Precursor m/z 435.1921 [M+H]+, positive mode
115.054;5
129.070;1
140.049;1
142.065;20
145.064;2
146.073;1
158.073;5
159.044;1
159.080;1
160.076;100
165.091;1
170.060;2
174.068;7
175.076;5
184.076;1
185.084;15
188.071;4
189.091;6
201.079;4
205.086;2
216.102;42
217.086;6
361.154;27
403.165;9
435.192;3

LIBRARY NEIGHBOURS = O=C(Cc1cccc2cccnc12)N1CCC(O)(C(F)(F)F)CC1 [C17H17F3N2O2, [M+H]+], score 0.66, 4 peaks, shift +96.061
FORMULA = C25H26N2O5
SMILES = COC(=O)CC1c2cc(OC)c(OC)cc2CCN1C(=O)c1cc(C)c2ccccc2n1
INSTRUMENT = Orbitrap ID-X
COLLISION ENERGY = merged NCE 20/30/60
